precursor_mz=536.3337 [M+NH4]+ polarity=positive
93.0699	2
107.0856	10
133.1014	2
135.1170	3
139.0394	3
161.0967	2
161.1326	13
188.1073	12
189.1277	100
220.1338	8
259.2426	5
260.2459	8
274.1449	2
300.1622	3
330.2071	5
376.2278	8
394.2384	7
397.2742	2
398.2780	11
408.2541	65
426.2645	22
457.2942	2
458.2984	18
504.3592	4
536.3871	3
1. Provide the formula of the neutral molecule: C28H42N2O7
2. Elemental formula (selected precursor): C28H46N3O7+
3. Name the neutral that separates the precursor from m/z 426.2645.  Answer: C2H10N2O3
4. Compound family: Phenylpropanoids and polyketides / Macrolactams
5. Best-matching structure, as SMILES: COC1CCC=C(C)C(=O)Nc2cc(O)cc(c2)CC(C)CC(OC)C(O)C(C)C=C(C)C1OC(N)=O
6. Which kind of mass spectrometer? Orbitrap ID-X
7. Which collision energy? NCE 20%
